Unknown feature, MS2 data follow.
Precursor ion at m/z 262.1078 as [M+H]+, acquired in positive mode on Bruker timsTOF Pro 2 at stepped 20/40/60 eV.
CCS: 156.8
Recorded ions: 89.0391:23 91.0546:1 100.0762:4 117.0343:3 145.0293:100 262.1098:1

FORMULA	C14H15NO4
GROUPS	carboxylic acid; amide; benzene ring; furan
SMILES	CC(CCC(=O)O)NC(=O)c1coc2ccccc12
